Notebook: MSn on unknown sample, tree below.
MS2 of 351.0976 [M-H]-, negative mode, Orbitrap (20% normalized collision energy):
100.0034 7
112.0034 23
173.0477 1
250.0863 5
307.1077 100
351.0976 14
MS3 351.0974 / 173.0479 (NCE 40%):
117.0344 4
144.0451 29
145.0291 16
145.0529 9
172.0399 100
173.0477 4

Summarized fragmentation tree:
C19H15N2O5-, minus C9H8NO3 gives C10H7NO2-
Question: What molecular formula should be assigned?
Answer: C19H16N2O5
Question: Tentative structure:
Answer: N(CC(=O)O)C(=O)c1nc(C)c2cc(Oc3ccccc3)ccc2c1O
Question: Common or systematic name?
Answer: Roxadustat
